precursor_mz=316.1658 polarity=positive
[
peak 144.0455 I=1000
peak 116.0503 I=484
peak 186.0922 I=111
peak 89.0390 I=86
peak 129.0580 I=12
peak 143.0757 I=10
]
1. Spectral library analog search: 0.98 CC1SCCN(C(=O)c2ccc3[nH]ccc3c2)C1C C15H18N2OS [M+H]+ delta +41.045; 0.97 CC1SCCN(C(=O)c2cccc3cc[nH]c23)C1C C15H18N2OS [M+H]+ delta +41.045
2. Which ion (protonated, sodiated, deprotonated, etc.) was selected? [M+H]+
3. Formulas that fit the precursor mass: C17H21N3O3 (+0.7 ppm), C12H22ClN7O (+3.5 ppm), C11H23F2N3O5 (-6.5 ppm), C14H25N3O3S (-10.0 ppm); 35 CHNOPSFCl formulas within 10 ppm
4. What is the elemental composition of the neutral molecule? C17H21N3O3
5. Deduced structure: CCCn1cc(C(=O)N2CCOC(C(N)=O)C2)c2ccccc21
6. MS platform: Bruker timsTOF Pro 2
7. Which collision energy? 60 eV
8. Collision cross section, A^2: 248.5
